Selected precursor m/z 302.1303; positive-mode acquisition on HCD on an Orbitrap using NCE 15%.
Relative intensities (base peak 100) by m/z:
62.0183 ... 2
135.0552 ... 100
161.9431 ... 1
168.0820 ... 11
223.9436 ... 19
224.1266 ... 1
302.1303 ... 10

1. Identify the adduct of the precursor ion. [M+H]+
2. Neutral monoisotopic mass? 301.1227
3. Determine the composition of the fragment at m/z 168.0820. C9H11FNO+
4. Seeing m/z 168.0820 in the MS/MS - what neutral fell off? C7H6N2O
5. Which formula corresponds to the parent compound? C16H16FN3O2
6. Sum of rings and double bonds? 10
7. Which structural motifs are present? urea; benzene ring; pyridine; aryl fluoride
8. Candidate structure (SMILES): O=C(NCc1ccccn1)N1CCOc2cccc(F)c2C1
